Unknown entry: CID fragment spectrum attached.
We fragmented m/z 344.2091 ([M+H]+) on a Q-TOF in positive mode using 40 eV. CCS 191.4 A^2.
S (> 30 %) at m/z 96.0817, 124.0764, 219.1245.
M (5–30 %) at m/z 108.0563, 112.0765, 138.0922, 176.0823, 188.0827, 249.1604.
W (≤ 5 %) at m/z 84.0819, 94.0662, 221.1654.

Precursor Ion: C18H26N5O2+
Formula: C18H25N5O2
Rdbe: 9
Smiles: CC(C)(C)c1cnc(CN2CCC(C(=O)Nc3ncccn3)CC2)o1
